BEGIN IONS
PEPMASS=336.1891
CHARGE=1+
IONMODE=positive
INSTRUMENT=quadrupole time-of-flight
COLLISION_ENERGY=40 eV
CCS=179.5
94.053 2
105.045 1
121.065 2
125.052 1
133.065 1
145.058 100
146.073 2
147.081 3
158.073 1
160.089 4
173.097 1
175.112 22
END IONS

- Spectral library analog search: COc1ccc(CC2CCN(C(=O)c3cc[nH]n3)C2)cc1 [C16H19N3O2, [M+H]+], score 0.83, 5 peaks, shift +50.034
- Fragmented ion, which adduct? [M+H]+
- Monoisotopic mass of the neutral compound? 335.1809
- Candidate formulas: C20H27ClFN (+0.6 ppm), C18H23F2N3O (+2.7 ppm), C12H25F4N3O3 (-4.1 ppm), C17H25N3O4 (-8.0 ppm), C17H31ClFNS (-9.4 ppm); 25 CHNOPSFCl formulas within 10 ppm
- Which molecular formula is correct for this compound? C18H23F2N3O
- Note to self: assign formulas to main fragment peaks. 175.112 C12H15O+, 145.058 C6H7F2N2+
- Annotated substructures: methoxy, secondary amine, benzene ring, pyrazole
- Give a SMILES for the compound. FC(F)Cn1cc(CNCC2CCCc3cc(OC)ccc32)cn1
